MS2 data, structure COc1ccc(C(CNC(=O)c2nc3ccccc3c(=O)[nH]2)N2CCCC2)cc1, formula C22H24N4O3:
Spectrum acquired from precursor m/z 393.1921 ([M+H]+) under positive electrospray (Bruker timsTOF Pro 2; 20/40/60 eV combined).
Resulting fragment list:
393.1926 6
322.1194 100
305.0989 5
304.1083 8
277.0981 4
150.0918 5
149.0838 3
147.0543 4
145.0401 51
134.0624 5
133.0651 12
121.0651 81
120.0445 4
117.0450 4
90.0339 4
72.0810 21
Collision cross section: 201.5
